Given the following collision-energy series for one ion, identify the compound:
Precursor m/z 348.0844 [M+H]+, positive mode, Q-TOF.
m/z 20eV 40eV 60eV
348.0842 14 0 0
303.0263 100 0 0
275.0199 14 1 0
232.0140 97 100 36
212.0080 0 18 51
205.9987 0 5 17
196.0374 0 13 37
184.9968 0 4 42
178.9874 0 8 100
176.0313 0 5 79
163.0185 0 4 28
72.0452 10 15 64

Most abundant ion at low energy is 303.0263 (C11H7ClF3N4O+); at high energy it is 178.9874 (C7H3ClF3+).
Question: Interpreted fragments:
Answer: 303.0263 C11H7ClF3N4O+, 178.9874 C7H3ClF3+, 72.0452 C3H6NO+
Question: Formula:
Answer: C13H13ClF3N5O
Question: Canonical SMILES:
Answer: FC(F)(F)c1ccc(Cl)c(-n2cc(CNC(=O)N(C)C)nn2)c1
